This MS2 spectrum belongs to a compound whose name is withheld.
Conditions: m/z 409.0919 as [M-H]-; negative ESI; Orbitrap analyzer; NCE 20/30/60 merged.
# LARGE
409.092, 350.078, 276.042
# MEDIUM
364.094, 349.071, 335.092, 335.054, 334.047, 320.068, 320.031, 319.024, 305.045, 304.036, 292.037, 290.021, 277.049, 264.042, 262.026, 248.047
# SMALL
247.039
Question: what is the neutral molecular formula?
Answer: C22H18O8
Question: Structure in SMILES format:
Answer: COc1cc(-c2c3c(c(O)c4cc5c(cc24)OCO5)COC3=O)cc(OC)c1OC
Question: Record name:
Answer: Dehydropodophyllotoxin
